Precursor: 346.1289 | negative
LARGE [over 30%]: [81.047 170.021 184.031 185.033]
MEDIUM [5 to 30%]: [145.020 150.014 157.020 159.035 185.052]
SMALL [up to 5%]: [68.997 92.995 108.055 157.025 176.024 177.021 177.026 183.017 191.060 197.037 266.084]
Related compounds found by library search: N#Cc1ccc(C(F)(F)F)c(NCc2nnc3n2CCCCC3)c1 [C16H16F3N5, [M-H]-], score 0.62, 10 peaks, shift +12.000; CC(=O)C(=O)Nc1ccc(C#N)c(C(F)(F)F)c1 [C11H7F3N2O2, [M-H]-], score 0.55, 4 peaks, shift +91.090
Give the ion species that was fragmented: [M-H]-
Neutral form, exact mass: 347.1358
Give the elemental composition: C17H16F3N5
Major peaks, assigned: 185.033 C8H4F3N2-; 170.021 C8H3F3N-; 159.035 C9H4FN2-; 157.020 C9H2FN2-; 150.014 C8H2F2N-
Candidate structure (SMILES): N#Cc1ccc(C(F)(F)F)c(NCc2nnc(C3CC3)n2C2CC2)c1
Instrument: Bruker timsTOF Pro 2
Which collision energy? 60 eV
CCS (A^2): 177.6
